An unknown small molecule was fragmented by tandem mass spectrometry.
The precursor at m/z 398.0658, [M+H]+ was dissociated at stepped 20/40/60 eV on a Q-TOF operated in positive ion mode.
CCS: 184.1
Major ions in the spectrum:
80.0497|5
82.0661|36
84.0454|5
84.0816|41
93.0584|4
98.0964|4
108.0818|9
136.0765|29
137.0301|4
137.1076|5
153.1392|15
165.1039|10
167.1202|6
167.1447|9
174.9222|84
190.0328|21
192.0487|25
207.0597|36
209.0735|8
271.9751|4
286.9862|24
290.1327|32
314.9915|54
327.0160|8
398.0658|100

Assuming [M+H]+, what neutral mass results? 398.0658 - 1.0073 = 397.0585 Da.
The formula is C15H20BrN5OS (+3.4 ppm, RDBE 8).
Peak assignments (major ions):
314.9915 C10H12BrN4OS+, loss of C5H9N
174.9222 C5H4BrS+, loss of C10H17N5O
137.0301 C7H7NS+, loss of C8H14BrN4O
84.0816 C5H10N+, loss of C10H11BrN4OS; tetrahydropyridinium (piperidine type)
82.0661 C5H8N+, loss of C10H13BrN4OS
Hence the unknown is Cc1c(C(=O)N(C)Cc2csc(Br)c2)nnn1C1CCNCC1, corresponding to C15H20BrN5OS.
